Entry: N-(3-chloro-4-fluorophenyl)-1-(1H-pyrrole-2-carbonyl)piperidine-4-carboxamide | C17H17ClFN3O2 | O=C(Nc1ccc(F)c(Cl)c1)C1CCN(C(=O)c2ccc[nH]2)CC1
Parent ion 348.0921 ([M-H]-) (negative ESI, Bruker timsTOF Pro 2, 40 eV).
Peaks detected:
144.0027[0.36]
255.0714[1.00]
Collision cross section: 181.0
